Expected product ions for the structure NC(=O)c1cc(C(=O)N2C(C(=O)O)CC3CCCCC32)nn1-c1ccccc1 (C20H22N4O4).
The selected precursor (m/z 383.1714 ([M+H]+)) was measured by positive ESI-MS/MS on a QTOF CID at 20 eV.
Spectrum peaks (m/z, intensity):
• 383.1718 — 100
• 337.1664 — 96
• 257.1037 — 4
• 231.0882 — 13
• 214.0618 — 29
• 124.1128 — 4
CCS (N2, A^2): 194.4
